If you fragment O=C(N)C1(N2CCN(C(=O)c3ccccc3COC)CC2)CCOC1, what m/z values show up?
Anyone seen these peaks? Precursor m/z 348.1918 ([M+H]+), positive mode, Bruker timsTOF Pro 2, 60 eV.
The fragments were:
91.0546 100
119.0496 51
149.0601 20
132.0447 4
160.0760 3
65.0389 3
